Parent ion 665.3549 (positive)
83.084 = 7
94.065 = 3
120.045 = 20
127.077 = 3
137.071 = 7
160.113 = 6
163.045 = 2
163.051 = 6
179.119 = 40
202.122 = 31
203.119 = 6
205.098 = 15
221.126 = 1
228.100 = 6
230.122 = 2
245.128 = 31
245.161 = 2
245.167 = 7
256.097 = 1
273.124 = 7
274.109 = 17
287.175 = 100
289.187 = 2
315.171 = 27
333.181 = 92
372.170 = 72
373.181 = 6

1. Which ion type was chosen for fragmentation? [2M+H]+
2. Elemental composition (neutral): C18H24N2O4
3. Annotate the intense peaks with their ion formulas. 333.181 C18H25N2O4+, 287.175 C17H23N2O2+, 245.128 C14H17N2O2+, 202.122 C13H16NO+, 179.119 C10H15N2O+
4. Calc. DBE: 8
5. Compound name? 1-[({4-[(propan-2-yl)carbamoyl]phenyl}carbamoyl)methyl]cyclopentane-1-carboxylic acid
6. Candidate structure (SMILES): CC(C)NC(=O)c1ccc(NC(=O)CC2(C(=O)O)CCCC2)cc1
7. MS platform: Bruker timsTOF Pro 2
8. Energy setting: 60 eV
9. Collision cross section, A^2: 252.0
